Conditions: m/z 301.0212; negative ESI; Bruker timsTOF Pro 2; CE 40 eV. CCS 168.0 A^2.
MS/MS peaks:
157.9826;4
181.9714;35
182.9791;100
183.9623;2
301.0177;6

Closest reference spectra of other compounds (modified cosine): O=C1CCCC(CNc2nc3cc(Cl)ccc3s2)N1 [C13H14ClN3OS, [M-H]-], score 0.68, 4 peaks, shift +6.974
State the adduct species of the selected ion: [M-H]-
What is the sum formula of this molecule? C15H11ClN2OS
Annotated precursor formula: C15H10ClN2OS-
Formula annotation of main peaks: 182.9791 C7H4ClN2S-, 181.9714 C7H3ClN2S-
List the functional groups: amide, benzene ring, thiazole, aryl chloride
SMILES: Clc1ccc2nc(NC(=O)c3ccccc3C)sc2c1
